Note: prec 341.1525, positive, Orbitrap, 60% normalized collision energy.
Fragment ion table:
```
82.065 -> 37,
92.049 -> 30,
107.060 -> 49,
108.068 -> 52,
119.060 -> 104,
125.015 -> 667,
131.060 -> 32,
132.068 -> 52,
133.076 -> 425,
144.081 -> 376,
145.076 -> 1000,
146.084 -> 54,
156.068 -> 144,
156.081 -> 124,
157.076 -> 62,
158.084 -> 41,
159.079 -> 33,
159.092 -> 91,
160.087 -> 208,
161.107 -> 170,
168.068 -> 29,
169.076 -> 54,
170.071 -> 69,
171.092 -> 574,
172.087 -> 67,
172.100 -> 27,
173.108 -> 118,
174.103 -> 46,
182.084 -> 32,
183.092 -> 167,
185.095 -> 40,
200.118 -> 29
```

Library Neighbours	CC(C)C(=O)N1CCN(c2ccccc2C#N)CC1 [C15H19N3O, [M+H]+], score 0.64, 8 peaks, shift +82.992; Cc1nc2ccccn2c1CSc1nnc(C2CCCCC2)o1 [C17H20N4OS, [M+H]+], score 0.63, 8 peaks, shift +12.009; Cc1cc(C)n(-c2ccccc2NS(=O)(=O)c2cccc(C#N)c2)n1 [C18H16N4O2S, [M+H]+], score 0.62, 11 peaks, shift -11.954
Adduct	[M+H]+
Candidate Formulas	C14H26F2N2OS2 (-0.7 ppm), C19H21ClN4 (-0.7 ppm), C9H24N8O2S2 (-3.4 ppm), C20H16N6 (+4.6 ppm), C9H21F5N6S (-4.8 ppm); 30 CHNOPSFCl formulas within 5 ppm
Formula	C19H21ClN4
Fragments	171.092 C11H11N2+, 145.076 C9H9N2+, 144.081 C10H10N+, 133.076 C8H9N2+, 125.015 C7H6Cl+
Diagnostic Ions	125.015 = chlorobenzyl
Groups	secondary amine, aniline nitrogen, benzene ring, piperidine, aryl chloride
Smiles	N1CCC2(CC1)Nc1ccccc1NC2=NCc1cccc(Cl)c1
Name	Liproxstatin-1
